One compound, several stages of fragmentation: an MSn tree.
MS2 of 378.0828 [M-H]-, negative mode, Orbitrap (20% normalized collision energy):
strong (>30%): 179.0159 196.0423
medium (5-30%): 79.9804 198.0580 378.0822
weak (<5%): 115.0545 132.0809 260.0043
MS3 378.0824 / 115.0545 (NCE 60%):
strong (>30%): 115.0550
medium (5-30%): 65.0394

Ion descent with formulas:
C18H20NO4S2-, minus C9H13NO4S2 gives C9H7-
1. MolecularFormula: C18H21NO4S2
2. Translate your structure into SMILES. Cc1ccc(CCS(=O)(=O)NC2CS(=O)(=O)Cc3ccccc32)cc1
